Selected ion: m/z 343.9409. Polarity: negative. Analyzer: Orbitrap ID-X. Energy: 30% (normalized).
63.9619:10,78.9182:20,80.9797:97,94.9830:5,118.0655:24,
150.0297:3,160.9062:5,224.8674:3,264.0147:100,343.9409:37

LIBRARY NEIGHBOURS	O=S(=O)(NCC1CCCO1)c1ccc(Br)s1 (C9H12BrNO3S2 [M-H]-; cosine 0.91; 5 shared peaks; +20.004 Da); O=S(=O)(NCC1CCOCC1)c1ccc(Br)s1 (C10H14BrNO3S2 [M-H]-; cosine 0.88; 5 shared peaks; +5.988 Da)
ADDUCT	[M-H]-
FORMULA	C12H12BrNO2S2
